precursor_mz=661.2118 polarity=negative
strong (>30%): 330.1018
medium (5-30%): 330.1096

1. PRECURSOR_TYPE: [2M-H]-
2. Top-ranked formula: C15H17N5O2S
3. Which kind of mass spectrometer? Bruker timsTOF Pro 2
4. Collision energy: 20 eV
5. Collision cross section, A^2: 239.5
